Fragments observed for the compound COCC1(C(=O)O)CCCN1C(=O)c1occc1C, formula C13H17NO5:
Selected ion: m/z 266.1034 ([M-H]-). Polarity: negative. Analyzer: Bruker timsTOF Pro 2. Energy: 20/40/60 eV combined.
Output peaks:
tall, >30% at m/z 190.087 [C11H12NO2-].
medium, 5-30% at m/z 124.039 [C6H6NO2-]	162.091 [C10H12NO-]	266.104 [C13H16NO5-].
short, <5% at m/z 81.035 [C5H5O-]	82.065 [C5H8N-]	106.067 [C7H8N-]	108.021 [C6H4O2-]	108.046 [C6H6NO-].
CCS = 243.8
